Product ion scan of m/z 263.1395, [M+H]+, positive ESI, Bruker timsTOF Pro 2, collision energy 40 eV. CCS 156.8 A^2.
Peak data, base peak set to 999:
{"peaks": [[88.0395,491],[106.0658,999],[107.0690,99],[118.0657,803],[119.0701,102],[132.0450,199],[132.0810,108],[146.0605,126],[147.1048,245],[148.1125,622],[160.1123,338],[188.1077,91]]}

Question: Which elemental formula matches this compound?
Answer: C14H18N2O3
Question: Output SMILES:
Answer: COC(=O)NCC(=O)N1CCCCc2ccccc21
Question: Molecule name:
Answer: methyl N-[2-oxo-2-(2,3,4,5-tetrahydro-1H-1-benzazepin-1-yl)ethyl]carbamate
